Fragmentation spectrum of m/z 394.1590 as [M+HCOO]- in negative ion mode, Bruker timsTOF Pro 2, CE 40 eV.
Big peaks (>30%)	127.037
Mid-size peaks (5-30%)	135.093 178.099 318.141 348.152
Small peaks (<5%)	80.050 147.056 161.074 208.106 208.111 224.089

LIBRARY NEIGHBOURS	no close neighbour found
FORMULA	C18H21F2N3O2
FRAGMENTS	348.152 C18H20F2N3O2-; 318.141 C17H18F2N3O-; 178.099 C9H12N3O-; 135.093 C8H11N2-; 127.037 C7H5F2-
NEUTRAL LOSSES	CH2O2 (formic acid from the adduct) to 348.152
RDBE	9
SMILES	Cc1c(C2OCCC2C(=O)NCCc2ccc(F)c(F)c2)cnn1C
NAME	(2S,3S)-N-[2-(3,4-difluorophenyl)ethyl]-2-(1,5-dimethyl-1H-pyrazol-4-yl)oxolane-3-carboxamide
